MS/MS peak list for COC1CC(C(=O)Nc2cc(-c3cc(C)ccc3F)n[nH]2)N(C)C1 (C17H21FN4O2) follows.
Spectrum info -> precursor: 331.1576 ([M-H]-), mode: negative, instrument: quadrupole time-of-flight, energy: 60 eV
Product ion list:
109.046 6 C7H6F-
115.054 4
128.050 3
133.045 2
170.073 15 C10H8N3-
189.072 11
190.078 100 C10H9FN3-
196.051 5 C11H6N3O-
200.063 5 C11H7FN3-
202.077 3 C11H9FN3-
216.058 78 C11H7FN3O-
CCS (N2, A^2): 186.9
